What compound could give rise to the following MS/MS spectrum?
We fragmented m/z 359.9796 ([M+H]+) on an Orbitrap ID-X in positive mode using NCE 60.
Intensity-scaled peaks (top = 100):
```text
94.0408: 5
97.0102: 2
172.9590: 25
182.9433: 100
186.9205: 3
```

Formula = C15H10BrN3OS
Smiles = O=C(Nc1nc(-c2ccccc2)ns1)c1cccc(Br)c1
Name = 3-bromo-N-(3-phenyl-1,2,4-thiadiazol-5-yl)benzamide
